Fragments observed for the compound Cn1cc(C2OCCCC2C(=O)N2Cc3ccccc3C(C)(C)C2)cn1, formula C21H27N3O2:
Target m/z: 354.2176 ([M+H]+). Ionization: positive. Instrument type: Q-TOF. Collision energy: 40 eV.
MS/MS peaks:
91.0547	8
95.0609	11
105.0704	5
117.0703	23
130.0782	5
132.0809	3
143.0860	6
145.1017	100
160.1125	15
188.1073	7
354.2183	5
CCS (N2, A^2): 189.4
